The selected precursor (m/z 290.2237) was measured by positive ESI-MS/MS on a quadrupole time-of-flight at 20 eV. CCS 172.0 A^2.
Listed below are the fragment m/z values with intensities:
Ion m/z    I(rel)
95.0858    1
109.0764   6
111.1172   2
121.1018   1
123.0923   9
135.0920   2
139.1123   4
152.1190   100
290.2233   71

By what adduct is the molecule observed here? [M+H]+
What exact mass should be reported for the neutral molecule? 289.2154
Q: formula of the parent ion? C17H28N3O+
List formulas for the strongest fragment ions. 152.1190 C8H14N3+, 139.1123 C9H15O+, 123.0923 C7H11N2+, 109.0764 C6H9N2+
What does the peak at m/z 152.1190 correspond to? C8H14N3+
Which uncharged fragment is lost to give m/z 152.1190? C9H14O
Molecular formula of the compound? C17H27N3O
Anyone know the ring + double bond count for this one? 6
Substructures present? amide; pyrazole
Deduced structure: CC1Cc2[nH]ncc2CN(C(=O)CC2CCCCC2C)C1
